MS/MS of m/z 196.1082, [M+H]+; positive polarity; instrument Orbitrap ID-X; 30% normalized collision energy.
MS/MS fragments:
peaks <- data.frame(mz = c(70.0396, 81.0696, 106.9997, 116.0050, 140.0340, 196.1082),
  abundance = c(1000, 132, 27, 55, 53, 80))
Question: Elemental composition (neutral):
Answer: C9H13N3O2
Question: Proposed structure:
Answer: O=C(O)C1CCCCC1n1cncn1
